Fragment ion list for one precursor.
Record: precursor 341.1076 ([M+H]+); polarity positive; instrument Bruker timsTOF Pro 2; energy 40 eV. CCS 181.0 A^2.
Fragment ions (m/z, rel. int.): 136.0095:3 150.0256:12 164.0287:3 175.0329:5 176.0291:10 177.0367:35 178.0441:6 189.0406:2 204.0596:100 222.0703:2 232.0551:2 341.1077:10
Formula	C17H16N4O2S
Smiles	O=C(Nc1ccccc1O)C1CCCN1c1ncnc2sccc12
Name	N-(2-hydroxyphenyl)-1-{thieno[2,3-d]pyrimidin-4-yl}pyrrolidine-2-carboxamide
